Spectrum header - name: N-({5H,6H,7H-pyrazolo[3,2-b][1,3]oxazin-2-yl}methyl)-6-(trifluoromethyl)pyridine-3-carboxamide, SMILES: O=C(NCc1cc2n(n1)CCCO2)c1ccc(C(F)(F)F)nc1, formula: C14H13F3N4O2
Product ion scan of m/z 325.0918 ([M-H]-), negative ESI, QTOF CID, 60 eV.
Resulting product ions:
{"peaks": {"68.996": [25.7, "CF3-"], "69.000": 6.0, "76.019": [4.0, "C5H2N-"], "146.022": [100.0, "C6H3F3N-"]}}
CCS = 178.4
